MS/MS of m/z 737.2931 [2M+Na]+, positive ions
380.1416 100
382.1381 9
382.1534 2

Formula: C19H23N3O2S
Instrument: Bruker timsTOF Pro 2
Collision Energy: 20 eV
Ccs: 258.9
